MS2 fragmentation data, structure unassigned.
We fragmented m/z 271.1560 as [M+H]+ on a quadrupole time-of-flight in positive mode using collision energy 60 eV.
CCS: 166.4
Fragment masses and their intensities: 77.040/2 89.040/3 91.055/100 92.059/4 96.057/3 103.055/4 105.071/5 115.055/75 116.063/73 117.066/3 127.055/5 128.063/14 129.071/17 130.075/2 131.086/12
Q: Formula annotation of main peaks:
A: 131.086 C10H11+, 129.071 C10H9+, 128.063 C10H8+, 127.055 C10H7+, 116.063 C9H8+, 115.055 C9H7+, 105.071 C8H9+, 91.055 C7H7+
Q: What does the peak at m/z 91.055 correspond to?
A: C7H7+
Q: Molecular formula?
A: C15H18N4O
Q: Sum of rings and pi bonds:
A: 9
Q: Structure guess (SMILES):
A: Cc1cccc(C2(C(=O)NC(C)c3nc[nH]n3)CC2)c1
